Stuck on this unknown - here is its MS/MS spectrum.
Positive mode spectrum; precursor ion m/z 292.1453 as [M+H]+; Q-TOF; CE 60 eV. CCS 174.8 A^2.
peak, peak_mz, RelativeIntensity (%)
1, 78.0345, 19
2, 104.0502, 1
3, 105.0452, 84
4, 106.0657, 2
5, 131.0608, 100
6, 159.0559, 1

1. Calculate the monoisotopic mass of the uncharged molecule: 291.1372
2. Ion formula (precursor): C18H18N3O+
3. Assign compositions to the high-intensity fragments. 131.0608 C8H7N2+
4. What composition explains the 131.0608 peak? C8H7N2+
5. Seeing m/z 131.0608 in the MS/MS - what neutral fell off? C10H11NO
6. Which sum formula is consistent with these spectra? C18H17N3O
7. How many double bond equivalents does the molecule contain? 12
8. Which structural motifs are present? amide; benzene ring; pyridine; imidazole
9. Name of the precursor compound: N-(2,3-dihydro-1H-inden-5-yl)-2-{imidazo[1,2-a]pyridin-2-yl}acetamide
10. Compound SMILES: c1cccc2nc(CC(=O)Nc3ccc4c(c3)CCC4)cn12
